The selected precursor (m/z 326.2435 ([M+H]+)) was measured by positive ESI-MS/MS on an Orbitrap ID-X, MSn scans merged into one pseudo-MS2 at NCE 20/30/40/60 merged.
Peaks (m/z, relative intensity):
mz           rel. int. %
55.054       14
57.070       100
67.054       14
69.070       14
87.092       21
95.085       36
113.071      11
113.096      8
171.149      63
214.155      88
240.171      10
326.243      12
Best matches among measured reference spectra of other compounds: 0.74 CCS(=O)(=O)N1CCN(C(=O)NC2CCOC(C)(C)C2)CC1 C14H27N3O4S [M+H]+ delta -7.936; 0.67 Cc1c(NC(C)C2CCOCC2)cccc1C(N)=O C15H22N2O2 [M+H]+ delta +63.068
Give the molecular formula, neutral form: C17H31N3O3
Key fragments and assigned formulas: 214.155 C10H20N3O2+, 171.149 C9H19N2O+, 95.085 C7H11+, 87.092 C4H11N2+, 69.070 C5H9+, 67.054 C5H7+, 57.070 C4H9+, 55.054 C4H7+
Anyone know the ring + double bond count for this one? 4
Translate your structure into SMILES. O1CCC(NC(=O)N2CCN(C(=O)C(C)(C)C)CC2)CC1(C)C
